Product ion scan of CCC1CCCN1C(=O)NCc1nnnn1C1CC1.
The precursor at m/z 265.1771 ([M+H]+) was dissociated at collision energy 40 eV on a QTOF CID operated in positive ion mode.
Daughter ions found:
[70.0651,0.029] "C4H8N+"; [81.0696,0.054] "C6H9+"; [83.0235,0.108] "C3H3N2O+"; [83.0858,0.544] "C6H11+"; [84.0812,0.020] "C5H10N+"; [98.0967,0.595] "C6H12N+"; [100.1124,0.272] "C6H14N+"; [123.0561,0.089] "C6H7N2O+"; [126.0921,1.000] "C7H12NO+"; [166.0743,0.023]
